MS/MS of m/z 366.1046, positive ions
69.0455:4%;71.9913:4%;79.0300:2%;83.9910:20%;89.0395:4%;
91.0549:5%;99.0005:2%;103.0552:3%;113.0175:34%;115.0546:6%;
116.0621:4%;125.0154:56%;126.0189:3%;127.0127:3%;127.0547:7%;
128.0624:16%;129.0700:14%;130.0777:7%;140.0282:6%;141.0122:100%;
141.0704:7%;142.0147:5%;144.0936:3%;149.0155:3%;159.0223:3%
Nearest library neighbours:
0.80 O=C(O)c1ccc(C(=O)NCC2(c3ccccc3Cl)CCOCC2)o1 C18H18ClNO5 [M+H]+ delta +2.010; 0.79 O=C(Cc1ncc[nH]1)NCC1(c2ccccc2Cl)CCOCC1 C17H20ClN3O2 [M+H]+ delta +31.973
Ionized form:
[M+H]+
Neutral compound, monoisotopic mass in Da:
365.0965
What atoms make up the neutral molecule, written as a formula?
C17H20ClN3O2S
Total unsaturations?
9
SMILES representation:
CNc1nc(C(=O)NCC2(c3cccc(Cl)c3)CCOCC2)cs1
Library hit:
N-{[4-(3-chlorophenyl)oxan-4-yl]methyl}-2-(methylamino)-1,3-thiazole-4-carboxamide
Instrument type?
Bruker timsTOF Pro 2
Which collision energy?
60 eV
CCS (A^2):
188.7
